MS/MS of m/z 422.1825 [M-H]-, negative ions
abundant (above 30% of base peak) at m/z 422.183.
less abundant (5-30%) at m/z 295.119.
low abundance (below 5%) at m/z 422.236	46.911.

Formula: C22H25N5O4
Fragments: 295.119 C16H15N4O2-
Rdbe: 13
Smiles: COc1ccc(-c2cc3nc4c(c(=O)n3[nH]2)CCN(C(=O)NCC2CCCO2)C4)cc1
Instrument: Orbitrap ID-X
Collision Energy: 20% (normalized)
